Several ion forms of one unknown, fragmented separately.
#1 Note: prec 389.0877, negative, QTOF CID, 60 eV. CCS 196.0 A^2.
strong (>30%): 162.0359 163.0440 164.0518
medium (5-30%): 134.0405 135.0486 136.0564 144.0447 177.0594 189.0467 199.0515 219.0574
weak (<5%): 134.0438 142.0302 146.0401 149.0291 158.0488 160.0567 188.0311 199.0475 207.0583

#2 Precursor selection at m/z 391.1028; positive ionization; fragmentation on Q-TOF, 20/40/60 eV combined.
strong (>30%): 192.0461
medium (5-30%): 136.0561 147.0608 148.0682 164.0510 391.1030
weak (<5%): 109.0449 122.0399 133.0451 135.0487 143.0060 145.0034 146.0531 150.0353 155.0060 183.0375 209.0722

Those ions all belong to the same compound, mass 390.0950 from 389.0877 as [M-H]-; 390.0955 from 391.1028 as [M+H]+.
- what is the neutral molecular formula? C20H17ClF2N2O2
- Assigned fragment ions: from the [M-H]- precursor, 219.0574 C11H8FN2O2-; 189.0467 C10H6FN2O-; 164.0518 C9H7FNO-; 162.0359 C9H5FNO-; 135.0486 C8H6FN-
- Elucidated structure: O=C1CCc2cc(C(=O)NCC3(c4ccc(F)cc4Cl)CC3)c(F)cc2N1
